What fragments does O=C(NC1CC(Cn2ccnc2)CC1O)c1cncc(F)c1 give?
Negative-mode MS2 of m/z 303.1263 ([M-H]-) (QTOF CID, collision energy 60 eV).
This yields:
{"ms2": [[96.026,1.00,"C5H3FN-"],[81.034,0.03,"C5H5O-"],[76.019,0.56,"C5H2N-"],[67.031,0.88]]}
